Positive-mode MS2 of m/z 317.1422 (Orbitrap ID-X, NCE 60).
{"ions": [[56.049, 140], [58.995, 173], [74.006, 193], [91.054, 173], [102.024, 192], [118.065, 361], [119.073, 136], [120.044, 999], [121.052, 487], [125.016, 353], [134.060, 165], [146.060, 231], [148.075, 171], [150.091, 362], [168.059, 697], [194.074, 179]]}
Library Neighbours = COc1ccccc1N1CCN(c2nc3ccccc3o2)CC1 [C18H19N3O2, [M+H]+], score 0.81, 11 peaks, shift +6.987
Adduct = [M+H]+
Formula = C16H20N4OS
Precursor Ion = C16H21N4OS+
Rdbe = 9
Smiles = COc1ccccc1N1CCN(c2nnc(C3CC3)s2)CC1
